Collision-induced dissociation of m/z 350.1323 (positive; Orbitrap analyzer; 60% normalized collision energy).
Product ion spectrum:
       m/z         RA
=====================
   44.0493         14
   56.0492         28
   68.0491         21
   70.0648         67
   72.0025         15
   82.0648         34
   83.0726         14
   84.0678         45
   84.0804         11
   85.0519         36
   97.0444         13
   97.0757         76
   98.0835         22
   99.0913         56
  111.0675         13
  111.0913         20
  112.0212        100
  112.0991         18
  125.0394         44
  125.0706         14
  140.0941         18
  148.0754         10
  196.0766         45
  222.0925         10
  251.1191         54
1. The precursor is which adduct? [M+H]+
2. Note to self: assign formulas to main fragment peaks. 112.0212 C5H6NS+, 97.0757 C5H9N2+, 70.0648 C4H8N+
3. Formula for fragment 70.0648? C4H8N+
4. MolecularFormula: C17H20FN3O2S
5. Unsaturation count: 9
6. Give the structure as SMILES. Cc1csc(CN2CCN(C(=O)COc3ccccc3F)CC2)n1
